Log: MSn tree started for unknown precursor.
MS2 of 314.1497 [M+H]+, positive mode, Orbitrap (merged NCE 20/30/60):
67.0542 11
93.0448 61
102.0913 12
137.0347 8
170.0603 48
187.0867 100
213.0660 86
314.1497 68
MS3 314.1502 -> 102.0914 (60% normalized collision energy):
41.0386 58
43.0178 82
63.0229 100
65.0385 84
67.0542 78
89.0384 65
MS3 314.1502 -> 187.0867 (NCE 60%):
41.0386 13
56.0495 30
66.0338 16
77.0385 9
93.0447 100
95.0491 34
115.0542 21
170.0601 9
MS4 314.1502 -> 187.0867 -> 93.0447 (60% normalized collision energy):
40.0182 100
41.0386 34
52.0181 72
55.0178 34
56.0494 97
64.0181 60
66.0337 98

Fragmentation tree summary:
C17H20N3O3+ -(C12H8N2O2)-> C5H12NO+
C17H20N3O3+ -(C6H9NO2)-> C11H11N2O+ -(C6H6O)-> C5H5N2+
Q: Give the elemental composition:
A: C17H19N3O3
Q: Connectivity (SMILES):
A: c1cccc(Oc2cccc(NC(=O)NCC3CC(O)C3)n2)c1
